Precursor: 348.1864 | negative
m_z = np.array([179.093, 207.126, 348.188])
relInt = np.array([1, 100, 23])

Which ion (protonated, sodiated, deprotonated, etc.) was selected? [M-H]-. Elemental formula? C17H27N5OS. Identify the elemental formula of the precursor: C17H26N5OS-. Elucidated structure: CN1C2CCC1CN(C(=O)Nc1nnc(CC3CCCC3)s1)CC2. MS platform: Bruker timsTOF Pro 2. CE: 40 eV. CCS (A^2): 195.0.
